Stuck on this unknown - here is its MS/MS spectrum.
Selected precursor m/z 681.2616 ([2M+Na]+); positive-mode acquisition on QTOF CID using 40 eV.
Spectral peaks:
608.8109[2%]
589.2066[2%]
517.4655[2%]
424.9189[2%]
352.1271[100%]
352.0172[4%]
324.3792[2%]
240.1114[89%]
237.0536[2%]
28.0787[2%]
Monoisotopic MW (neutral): 329.1376. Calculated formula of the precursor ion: C34H38N6NaO8+. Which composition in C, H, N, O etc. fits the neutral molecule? C17H19N3O4. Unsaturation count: 10. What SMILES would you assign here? CC(C)N(Cc1nc2ccccc2c(=O)[nH]1)C(=O)C1CC1C(=O)O. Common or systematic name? 2-{[(4-oxo-3,4-dihydroquinazolin-2-yl)methyl](propan-2-yl)carbamoyl}cyclopropane-1-carboxylic acid.
